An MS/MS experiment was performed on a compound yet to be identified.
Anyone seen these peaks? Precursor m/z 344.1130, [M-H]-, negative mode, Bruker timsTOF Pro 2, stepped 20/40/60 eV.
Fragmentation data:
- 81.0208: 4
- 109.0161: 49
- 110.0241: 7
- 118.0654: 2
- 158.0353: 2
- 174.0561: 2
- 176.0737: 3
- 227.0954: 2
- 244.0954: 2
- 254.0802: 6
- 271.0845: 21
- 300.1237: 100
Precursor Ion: C18H18NO6-
Neutral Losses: CO2 (carbon dioxide) to 300.1237
Formula: C18H19NO6
Groups: carboxylic acid, amide, benzene ring, furan
Smiles: c1(OCC)cc2c(cc1CNC(=O)c1ccc(C(=O)O)o1)OC(C)C2
